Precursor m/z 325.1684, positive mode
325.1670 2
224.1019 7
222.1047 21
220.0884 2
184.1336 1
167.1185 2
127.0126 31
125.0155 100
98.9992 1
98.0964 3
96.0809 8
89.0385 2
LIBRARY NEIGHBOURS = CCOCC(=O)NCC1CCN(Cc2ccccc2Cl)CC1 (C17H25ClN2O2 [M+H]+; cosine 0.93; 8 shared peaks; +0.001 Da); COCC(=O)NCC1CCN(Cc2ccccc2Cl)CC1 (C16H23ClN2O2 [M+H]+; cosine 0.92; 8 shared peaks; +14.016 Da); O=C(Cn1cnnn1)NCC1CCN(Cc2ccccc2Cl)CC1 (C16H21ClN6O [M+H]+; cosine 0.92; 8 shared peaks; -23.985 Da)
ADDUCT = [M+H]+
CANDIDATE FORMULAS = C17H25ClN2O2 (+2.1 ppm), C20H21FN2O (-8.2 ppm), C14H29ClN2O2S (-8.3 ppm), C12H23ClF2N6 (-9.1 ppm), C18H28OS2 (+9.1 ppm); 33 CHNOPSFCl formulas within 10 ppm
FORMULA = C17H25ClN2O2
SMILES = COCCC(=O)NCC1CCN(Cc2ccccc2Cl)CC1
INSTRUMENT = Bruker timsTOF Pro 2
COLLISION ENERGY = 40 eV
CCS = 174.3
